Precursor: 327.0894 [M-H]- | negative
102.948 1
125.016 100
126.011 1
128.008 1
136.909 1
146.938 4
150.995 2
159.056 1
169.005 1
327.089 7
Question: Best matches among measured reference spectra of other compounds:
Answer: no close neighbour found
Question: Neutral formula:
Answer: C18H17ClN2O2
Question: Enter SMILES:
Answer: CC(=O)N1CCc2ccc(NC(=O)Cc3ccc(Cl)cc3)cc21
Question: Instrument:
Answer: Orbitrap ID-X
Question: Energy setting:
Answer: 30% (normalized)
